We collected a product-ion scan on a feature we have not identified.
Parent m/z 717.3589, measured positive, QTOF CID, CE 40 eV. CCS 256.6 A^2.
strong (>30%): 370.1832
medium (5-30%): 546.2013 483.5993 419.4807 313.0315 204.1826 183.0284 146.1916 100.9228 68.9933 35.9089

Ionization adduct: [2M+Na]+
If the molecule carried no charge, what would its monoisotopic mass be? 347.1845
Annotated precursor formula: C36H50N6NaO8+
MolecularFormula: C18H25N3O4
Rings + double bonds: 8
Groups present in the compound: amide; alcohol; urea; benzene ring; pyrrolidine
Deduced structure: CNC(=O)CC1CN(C(=O)NCc2ccc3c(c2)CCOC3)CC1O
